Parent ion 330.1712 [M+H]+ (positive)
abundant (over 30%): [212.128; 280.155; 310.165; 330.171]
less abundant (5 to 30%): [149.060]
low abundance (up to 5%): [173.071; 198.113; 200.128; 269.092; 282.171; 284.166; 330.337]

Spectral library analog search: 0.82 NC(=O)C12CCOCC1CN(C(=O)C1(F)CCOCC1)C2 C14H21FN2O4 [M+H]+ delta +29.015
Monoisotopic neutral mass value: 329.1639
Possible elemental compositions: C16H24FNO5 (+0.2 ppm), C14H26F3NO2S (+0.9 ppm), C12H29ClN3O3P (+1.3 ppm), C11H28ClN5O2S (-4.0 ppm); 19 CHNOPSFCl formulas within 5 ppm
Identify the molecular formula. C16H24FNO5
Which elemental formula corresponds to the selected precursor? C16H25FNO5+
Predicted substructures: carboxylic acid, amide, piperidine
Propose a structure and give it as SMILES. O=C(O)C1CCC(C2CCN(C(=O)C3(F)CCOCC3)CC2)O1
Instrument: Orbitrap ID-X
Which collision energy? NCE 20
